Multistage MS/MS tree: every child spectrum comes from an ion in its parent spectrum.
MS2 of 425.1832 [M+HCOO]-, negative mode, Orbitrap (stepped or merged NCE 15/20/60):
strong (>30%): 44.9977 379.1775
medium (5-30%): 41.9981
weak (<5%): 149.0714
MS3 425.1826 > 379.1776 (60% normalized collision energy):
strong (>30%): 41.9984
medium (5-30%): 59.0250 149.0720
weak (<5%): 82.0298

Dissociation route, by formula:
C22H25N4O5- -(CH2O2)-> C21H23N4O3-
So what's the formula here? C21H24N4O3. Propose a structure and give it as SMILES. NC(=O)NCc1ccc(C(=O)NCC2CC(=O)N(Cc3ccccc3)C2)cc1.
